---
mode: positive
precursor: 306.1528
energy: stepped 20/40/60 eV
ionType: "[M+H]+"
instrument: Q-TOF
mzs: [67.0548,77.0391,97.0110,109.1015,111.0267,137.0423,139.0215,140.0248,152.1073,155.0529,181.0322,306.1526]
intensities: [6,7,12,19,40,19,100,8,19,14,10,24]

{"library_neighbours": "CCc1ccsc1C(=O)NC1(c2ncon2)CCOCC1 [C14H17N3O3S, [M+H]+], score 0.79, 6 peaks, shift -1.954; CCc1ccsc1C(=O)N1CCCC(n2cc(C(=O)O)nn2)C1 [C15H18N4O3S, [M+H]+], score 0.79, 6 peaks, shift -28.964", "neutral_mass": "305.1449", "formula": "C17H23NO2S", "fragments": "152.1073 C9H14NO+; 139.0215 C7H7OS+; 111.0267 C6H7S+", "smiles": "O=C(CC1OCCc2ccsc21)NCC1CCCC2CC12"}
